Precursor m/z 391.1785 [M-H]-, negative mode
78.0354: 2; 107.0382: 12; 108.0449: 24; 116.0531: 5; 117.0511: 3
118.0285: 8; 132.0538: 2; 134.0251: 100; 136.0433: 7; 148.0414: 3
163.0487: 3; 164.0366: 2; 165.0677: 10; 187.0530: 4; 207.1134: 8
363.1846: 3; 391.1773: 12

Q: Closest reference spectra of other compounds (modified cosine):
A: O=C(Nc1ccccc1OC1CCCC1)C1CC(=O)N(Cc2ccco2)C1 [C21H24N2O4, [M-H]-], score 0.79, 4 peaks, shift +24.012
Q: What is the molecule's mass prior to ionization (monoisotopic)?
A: 392.1848
Q: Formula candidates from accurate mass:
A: C22H24N4O3 (+2.4 ppm), C18H29FO8 (+2.9 ppm), C19H26ClFN6 (-8.6 ppm); 91 CHNOPSFCl formulas within 10 ppm
Q: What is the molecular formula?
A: C22H24N4O3
Q: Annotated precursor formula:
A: C22H23N4O3-
Q: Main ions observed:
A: 165.0677 C8H9N2O2-, 134.0251 C7H4NO2-, 108.0449 C6H6NO-
Q: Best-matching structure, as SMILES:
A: N#Cc1ccc(CN2CCCN(CC(=O)Nc3ccc4c(c3)OCO4)CC2)cc1
Q: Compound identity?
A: N-(1,3-dioxaindan-5-yl)-2-{4-[(4-cyanophenyl)methyl]-1,4-diazepan-1-yl}acetamide
Q: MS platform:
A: Bruker timsTOF Pro 2
Q: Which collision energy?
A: 40 eV
Q: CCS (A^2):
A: 198.7
